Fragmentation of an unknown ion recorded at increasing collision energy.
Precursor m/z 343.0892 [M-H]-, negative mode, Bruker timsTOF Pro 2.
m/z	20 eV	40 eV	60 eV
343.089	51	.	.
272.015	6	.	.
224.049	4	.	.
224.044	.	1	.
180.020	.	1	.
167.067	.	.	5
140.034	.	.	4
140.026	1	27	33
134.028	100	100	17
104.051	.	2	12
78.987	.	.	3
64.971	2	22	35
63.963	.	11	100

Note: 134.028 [C4H8NO2S-] is the top peak at low CE, replaced by 63.963 [O2S-] once the energy is high.
1. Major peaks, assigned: 140.026 C7H7ClN-, 134.028 C4H8NO2S-, 104.051 C7H6N-, 64.971 HO2S-, 63.963 O2S-
2. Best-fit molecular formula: C15H21ClN2O3S
3. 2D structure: Cc1ccc(Cl)c(NC(=O)CCCS(=O)(=O)N2CCCC2)c1
